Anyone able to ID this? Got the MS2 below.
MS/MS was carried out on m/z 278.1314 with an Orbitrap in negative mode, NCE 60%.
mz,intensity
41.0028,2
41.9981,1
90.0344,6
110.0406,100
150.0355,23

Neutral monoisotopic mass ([M-H]-): 278.1314 + 1.0073 = 279.1387 Da
Formula: C14H18FN3O2, +1.3 ppm, RDBE 7 (one of 7 candidates at 5 ppm).
Product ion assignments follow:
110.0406 C6H5FN-, loss of C8H12N2O2
90.0344 C6H4N-, loss of C8H13FN2O2
Cleavage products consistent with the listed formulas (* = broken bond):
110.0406 *Nc1cccc(F)c1
90.0344 *Nc1cccc(*)c1
Hence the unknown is CCC1C(=O)NCCN1CC(=O)Nc1cccc(F)c1, corresponding to C14H18FN3O2.
